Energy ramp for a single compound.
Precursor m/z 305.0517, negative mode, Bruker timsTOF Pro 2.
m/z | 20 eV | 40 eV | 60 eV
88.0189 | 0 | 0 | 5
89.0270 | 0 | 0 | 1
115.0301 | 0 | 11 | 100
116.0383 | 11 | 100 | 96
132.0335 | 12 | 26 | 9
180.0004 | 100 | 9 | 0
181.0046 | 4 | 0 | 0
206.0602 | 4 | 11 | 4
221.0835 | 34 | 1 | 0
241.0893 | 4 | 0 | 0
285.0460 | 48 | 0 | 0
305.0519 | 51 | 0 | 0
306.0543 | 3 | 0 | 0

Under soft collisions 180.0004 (C7H4N2O2S-) leads; under hard collisions 115.0301 (C7H3N2-) leads.
Q: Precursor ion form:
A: [M-H]-
Q: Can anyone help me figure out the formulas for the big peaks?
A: 285.0460 C13H9N4O2S-; 180.0004 C7H4N2O2S-; 116.0383 C7H4N2-; 115.0301 C7H3N2-
Q: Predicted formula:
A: C13H11FN4O2S
Q: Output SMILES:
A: c1(S(=O)(=O)N(C)c2ncccc2F)c[nH]c2ncccc12
